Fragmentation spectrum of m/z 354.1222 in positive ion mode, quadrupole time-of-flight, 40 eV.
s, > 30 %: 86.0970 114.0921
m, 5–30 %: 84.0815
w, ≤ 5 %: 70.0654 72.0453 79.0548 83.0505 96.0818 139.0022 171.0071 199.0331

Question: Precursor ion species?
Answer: [M+Na]+
Question: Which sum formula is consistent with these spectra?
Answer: C17H18FN3O3
Question: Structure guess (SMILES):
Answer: Cc1c(NC(=O)CCN2CCCC2=O)noc1-c1ccccc1F
